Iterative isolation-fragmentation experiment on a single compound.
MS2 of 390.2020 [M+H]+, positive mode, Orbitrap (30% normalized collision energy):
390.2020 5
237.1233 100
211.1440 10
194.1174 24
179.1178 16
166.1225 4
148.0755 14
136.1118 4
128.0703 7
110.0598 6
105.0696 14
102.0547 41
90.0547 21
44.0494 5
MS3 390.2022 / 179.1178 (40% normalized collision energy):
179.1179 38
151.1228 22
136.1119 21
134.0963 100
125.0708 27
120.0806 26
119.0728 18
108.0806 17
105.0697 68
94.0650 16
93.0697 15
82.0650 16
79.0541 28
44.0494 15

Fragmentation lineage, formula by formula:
C20H28N3O5+, minus C10H13NO4 gives C10H15N2O+
formula: C20H27N3O5
smiles: COc1cccc(NC(=O)N2C3CCC2CC2(C3)CN(C)C(=O)CO2)c1OC
